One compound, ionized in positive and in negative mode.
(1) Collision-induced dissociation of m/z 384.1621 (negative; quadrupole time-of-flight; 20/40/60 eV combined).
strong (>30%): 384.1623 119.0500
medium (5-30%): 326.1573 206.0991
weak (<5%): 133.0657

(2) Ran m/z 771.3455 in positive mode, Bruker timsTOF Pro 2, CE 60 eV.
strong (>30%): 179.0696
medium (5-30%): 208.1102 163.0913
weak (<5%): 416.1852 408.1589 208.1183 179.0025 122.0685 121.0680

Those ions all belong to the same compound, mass 385.1694 from 384.1621 as [M-H]-; 385.1691 from 771.3455 as [2M+H]+.
- Neutral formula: C22H24FNO4
- Main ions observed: from the [M-H]- precursor, 326.1573 C20H21FNO2-, 206.0991 C12H13FNO-, 133.0657 C9H9O-, 119.0500 C8H7O-
- What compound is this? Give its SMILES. CC(NC(=O)C1(c2ccc(F)cc2)CCCC1)c1ccc(OCC(=O)O)cc1
